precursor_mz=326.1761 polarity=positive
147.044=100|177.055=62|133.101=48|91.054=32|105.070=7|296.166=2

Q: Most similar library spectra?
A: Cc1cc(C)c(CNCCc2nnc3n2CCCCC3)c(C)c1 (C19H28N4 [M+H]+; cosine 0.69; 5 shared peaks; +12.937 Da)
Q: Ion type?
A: [M+H]+
Q: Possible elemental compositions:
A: C17H24FNO4 (-0.3 ppm), C13H23N7OS (+1.1 ppm), C10H24FN7O2S (-2.5 ppm), C20H23NO3 (+3.2 ppm), C10H21F6N5 (-4.0 ppm); 16 CHNOPSFCl formulas within 5 ppm
Q: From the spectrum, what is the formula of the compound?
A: C20H23NO3
Q: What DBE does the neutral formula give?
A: 10
Q: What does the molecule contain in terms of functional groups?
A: amide, alcohol, benzene ring
Q: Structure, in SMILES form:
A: CCc1ccc(CCNC(=O)c2ccc(C3(O)COC3)cc2)cc1
Q: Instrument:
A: Orbitrap ID-X
Q: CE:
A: NCE 30
